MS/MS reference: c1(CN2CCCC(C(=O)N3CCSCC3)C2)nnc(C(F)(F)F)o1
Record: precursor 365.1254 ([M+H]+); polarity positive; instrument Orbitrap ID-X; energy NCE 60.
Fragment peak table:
over 30%: 98.0961 [C6H12N+] 116.0526 [C5H10NS+] 126.0910 [C7H12NO+] 184.0788 [C9H14NOS+] 227.1211 [C11H19N2OS+]. 5 to 30%: 70.0649 [C4H8N+] 81.0332 [C5H5O+] 96.0805 [C6H10N+] 104.0528 [C4H10NS+] 124.0753 [C7H10NO+] 130.0320 [C5H8NOS+].
